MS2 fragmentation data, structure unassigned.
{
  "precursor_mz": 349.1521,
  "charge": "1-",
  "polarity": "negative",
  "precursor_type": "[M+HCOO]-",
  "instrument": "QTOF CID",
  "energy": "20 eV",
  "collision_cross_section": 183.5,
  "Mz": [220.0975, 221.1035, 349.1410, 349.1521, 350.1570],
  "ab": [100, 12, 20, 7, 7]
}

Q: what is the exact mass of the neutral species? 304.1535
Fragment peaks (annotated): 220.0975 C12H14NO3-
What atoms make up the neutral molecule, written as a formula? C15H20N4O3
Write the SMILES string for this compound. CCc1oc(C(=O)N2CCC(O)(Cn3ccnn3)C2)cc1C
Name: 1-(5-ethyl-4-methylfuran-2-carbonyl)-3-[(1H-1,2,3-triazol-1-yl)methyl]pyrrolidin-3-ol
